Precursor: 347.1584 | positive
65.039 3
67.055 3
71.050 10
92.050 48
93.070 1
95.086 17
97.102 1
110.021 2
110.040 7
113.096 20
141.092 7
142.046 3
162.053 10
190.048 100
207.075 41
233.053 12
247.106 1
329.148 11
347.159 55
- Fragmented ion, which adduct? [M+H]+
- Monoisotopic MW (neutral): 346.1504
- what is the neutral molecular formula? C16H21F3N2O3
- Peak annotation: 207.075 C8H10F3N2O+; 190.048 C8H7F3NO+; 92.050 C6H6N+
- Connectivity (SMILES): CCC1OCCCC1C(=O)NCc1cccnc1OCC(F)(F)F
- Best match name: 2-ethyl-N-{[2-(2,2,2-trifluoroethoxy)pyridin-3-yl]methyl}oxane-3-carboxamide
- Instrument: Bruker timsTOF Pro 2
- Which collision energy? 20/40/60 eV combined
- CCS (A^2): 172.7
